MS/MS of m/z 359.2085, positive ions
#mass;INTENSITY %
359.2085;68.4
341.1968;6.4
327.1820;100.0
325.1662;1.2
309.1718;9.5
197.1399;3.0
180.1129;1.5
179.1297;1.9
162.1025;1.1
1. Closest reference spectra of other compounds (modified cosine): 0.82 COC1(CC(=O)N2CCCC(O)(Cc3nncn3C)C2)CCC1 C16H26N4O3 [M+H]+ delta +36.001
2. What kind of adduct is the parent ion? [M+H]+
3. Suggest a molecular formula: C19H26N4O3
4. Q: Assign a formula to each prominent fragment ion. 341.1968 C19H25N4O2+, 327.1820 C18H23N4O2+, 309.1718 C18H21N4O+, 197.1399 C9H17N4O+
5. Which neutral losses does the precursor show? H2O (water) to 341.1968; CH4O (methanol) to 327.1820
6. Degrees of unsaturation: 9
7. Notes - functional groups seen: amide, alcohol, methoxy, benzene ring
8. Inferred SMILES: c1(CC(=O)NCC2CC(c3nncn3C)CC2O)cccc(COC)c1
9. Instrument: Bruker timsTOF Pro 2
10. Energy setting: 20 eV
11. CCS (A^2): 177.8
